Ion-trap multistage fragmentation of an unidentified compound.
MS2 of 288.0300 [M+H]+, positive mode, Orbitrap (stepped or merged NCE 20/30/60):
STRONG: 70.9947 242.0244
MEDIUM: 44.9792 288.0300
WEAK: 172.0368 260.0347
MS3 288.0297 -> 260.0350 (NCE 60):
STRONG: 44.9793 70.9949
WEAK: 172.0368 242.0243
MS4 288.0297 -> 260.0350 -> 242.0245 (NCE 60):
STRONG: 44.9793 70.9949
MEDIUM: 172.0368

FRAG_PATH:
C12H9F3NO2S+ -(CO)-> C11H9F3NOS+ -(H2O)-> C11H7F3NS+
1. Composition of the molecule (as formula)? C12H8F3NO2S
2. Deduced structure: O=C(O)Cc1csc(-c2cccc(C(F)(F)F)c2)n1
